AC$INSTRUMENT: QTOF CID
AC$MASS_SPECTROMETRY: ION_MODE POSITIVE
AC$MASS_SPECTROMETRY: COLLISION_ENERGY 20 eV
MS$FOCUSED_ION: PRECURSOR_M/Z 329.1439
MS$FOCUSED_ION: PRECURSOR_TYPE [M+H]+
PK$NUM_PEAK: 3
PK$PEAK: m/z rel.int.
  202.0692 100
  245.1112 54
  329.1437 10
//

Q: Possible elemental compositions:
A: C14H27ClFO3P (-1.3 ppm), C17H20N4OS (+2.6 ppm), C14H24N4OS2 (-7.7 ppm), C13H22F2O7 (+9.9 ppm); 50 CHNOPSFCl formulas within 10 ppm
Q: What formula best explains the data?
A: C17H20N4OS
Q: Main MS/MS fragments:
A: 245.1112 C14H17N2S+, 202.0692 C12H12NS+
Q: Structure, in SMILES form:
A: CCc1ccc(-c2nc(CN(C)Cc3noc(C)n3)cs2)cc1
